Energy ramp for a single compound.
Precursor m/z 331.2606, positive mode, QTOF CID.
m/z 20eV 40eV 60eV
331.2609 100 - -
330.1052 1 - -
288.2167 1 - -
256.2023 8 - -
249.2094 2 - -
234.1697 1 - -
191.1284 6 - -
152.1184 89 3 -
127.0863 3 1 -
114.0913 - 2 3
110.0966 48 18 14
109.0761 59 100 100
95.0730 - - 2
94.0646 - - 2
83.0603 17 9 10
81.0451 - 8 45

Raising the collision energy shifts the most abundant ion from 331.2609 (C18H31N6+) to 109.0761 (C6H9N2+).
adduct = [M+H]+
formula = C18H30N6
smiles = c1ncc(C2C(CN(C)Cc3cnn(CC)c3)CCCN2C)n1C
